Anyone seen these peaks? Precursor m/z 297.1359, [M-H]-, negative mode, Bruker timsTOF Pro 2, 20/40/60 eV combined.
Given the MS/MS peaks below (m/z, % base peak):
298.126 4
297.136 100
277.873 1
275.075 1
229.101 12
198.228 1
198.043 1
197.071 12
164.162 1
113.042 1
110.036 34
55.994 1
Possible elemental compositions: C16H18N4O2 (+0.7 ppm), C13H27FO2S2 (-1.6 ppm), C11H21F3N4S (-2.4 ppm), C9H15FN10O (+5.8 ppm); 29 CHNOPSFCl formulas within 10 ppm. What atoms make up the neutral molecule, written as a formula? C16H18N4O2. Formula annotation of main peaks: 197.071 C12H9N2O-, 110.036 C4H4N3O-. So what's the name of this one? N-cyclopropyl-3-phenyl-2-[(1H-pyrazol-3-yl)formamido]propanamide. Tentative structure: C1(NC(=O)C(Cc2ccccc2)NC(=O)c2cc[nH]n2)CC1.
